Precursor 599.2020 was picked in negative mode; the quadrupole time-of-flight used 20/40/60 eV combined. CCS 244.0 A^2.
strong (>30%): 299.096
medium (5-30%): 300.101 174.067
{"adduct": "[2M-H]-", "neutral_mass": "300.1045", "formula": "C15H16N4OS", "fragments": "299.096 C15H15N4OS-, 174.067 C9H8N3O-", "rdbe": "10", "smiles": "CCc1ncc(CN(C)C(=O)c2ccc3[nH]cnc3c2)s1"}
